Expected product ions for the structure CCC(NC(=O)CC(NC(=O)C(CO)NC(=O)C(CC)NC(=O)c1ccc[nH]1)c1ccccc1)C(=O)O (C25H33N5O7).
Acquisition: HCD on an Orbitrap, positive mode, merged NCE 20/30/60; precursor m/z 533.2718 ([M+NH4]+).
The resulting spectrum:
58.065 (15%) C3H8N+, 94.029 (49%) C5H4NO+, 102.055 (12%) C4H8NO2+, 105.070 (24%) C8H9+, 106.065 (28%) C7H8N+, 131.049 (44%) C9H7O+, 151.087 (20%) C8H11N2O+, 179.082 (25%) C9H11N2O2+, 193.098 (15%) C10H13N2O2+, 235.108 (61%) C12H15N2O3+, 251.139 (26%) C13H19N2O3+, 338.171 (100%) C16H24N3O5+
